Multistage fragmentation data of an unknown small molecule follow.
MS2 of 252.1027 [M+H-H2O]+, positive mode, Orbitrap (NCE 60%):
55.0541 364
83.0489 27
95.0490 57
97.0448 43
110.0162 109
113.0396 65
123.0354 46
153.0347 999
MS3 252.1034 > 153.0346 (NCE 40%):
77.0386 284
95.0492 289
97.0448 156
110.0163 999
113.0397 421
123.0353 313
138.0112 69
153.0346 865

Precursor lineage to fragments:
C13H15FNO3+ -(C5H9NO)-> C8H6FO2+
{"formula": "C13H16FNO4", "smiles": "COc1ccc(C(=O)NC(C)C(C)C(=O)O)c(F)c1", "name": "3-[(2-fluoro-4-methoxyphenyl)formamido]-2-methylbutanoic acid"}
